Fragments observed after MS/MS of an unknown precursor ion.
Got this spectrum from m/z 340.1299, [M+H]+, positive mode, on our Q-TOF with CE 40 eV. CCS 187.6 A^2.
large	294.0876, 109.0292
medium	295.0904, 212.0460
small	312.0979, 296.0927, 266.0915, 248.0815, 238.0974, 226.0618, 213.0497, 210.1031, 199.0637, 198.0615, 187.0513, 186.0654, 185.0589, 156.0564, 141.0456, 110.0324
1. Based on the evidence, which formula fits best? C18H17N3O4
2. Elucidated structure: c1coc(C)c1C(=O)Nc1cccc(-n2ccc(C(=O)OCC)n2)c1
